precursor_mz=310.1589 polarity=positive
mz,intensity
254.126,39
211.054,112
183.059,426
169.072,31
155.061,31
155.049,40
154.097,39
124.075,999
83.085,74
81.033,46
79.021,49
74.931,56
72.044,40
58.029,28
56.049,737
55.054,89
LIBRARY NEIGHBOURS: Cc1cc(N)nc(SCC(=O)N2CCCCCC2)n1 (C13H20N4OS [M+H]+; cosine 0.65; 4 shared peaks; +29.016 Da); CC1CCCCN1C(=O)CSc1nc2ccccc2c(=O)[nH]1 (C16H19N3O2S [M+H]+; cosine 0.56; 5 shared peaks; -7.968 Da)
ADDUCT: [M+H]+
CANDIDATE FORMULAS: C15H20F5N (+0.1 ppm), C23H19N (-0.4 ppm), C15H23N3O2S (+1.7 ppm), C13H28NO3PS (-3.6 ppm); 14 CHNOPSFCl formulas within 5 ppm
FORMULA: C15H23N3O2S
FRAGMENTS: 211.054 C9H11N2O2S+; 183.059 C8H11N2OS+; 124.075 C7H10NO+; 83.085 C6H11+; 81.033 C5H5O+; 72.044 C3H6NO+; 56.049 C3H6N+; 55.054 C4H7+
GROUPS: amide; thioether; pyrimidine
SMILES: CCc1c(C)[nH]c(SCC(=O)NC2CCCCC2)nc1=O
INSTRUMENT: Orbitrap ID-X
COLLISION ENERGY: NCE 60
